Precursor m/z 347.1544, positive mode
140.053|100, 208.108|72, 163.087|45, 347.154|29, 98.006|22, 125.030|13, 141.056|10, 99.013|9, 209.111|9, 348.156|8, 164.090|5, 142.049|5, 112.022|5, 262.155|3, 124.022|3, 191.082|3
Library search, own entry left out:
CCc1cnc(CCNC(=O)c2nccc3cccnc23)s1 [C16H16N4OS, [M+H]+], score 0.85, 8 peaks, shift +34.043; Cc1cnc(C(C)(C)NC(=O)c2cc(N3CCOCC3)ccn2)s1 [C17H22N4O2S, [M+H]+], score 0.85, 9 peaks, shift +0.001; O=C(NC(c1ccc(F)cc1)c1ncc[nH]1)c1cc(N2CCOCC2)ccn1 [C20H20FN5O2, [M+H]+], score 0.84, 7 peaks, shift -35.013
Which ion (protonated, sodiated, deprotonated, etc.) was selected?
[M+H]+
Possible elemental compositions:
C11H21F3N4O5 (+2.1 ppm), C17H22N4O2S (+2.2 ppm), C9H18F4N8O2 (-5.1 ppm); 68 CHNOPSFCl formulas within 10 ppm
Formula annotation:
C17H22N4O2S
Which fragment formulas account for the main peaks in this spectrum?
208.108 C10H14N3O2+; 163.087 C9H11N2O+; 140.053 C7H10NS+
SMILES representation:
CCC(C)(NC(=O)c1cc(N2CCOCC2)ccn1)c1nccs1
Library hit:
4-(morpholin-4-yl)-N-[2-(1,3-thiazol-2-yl)butan-2-yl]pyridine-2-carboxamide
Instrument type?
Bruker timsTOF Pro 2
Which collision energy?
stepped 20/40/60 eV
CCS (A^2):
184.2
